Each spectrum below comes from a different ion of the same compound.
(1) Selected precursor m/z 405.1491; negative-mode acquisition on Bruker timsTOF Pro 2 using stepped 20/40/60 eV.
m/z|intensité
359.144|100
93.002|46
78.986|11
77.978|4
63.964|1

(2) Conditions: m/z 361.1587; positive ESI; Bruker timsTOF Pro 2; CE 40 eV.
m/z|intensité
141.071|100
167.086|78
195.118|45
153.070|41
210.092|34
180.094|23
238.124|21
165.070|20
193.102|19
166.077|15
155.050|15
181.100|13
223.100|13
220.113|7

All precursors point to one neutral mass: 360.1509 from 405.1491 as [M+HCOO]-, 360.1514 from 361.1587 as [M+H]+.
formula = C19H24N2O3S
fragments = from the [M+H]+ precursor, 210.092 C14H12NO+; 195.118 C15H15+; 167.086 C13H11+; 153.070 C12H9+; 141.071 C11H9+
smiles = CS(=O)(=O)CCNC(=O)N1CCC(c2cccc3ccccc23)CC1
